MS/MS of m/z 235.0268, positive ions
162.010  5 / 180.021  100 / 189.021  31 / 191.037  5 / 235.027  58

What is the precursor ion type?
[M+H]+
Molecular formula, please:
C11H7ClN2O2
Fragment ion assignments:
191.037 C10H8ClN2+, 189.021 C10H6ClN2+
Identify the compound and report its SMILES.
O=C(O)c1cc(-c2ccccc2Cl)ncn1
Instrument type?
Orbitrap ID-X
Energy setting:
20% (normalized)
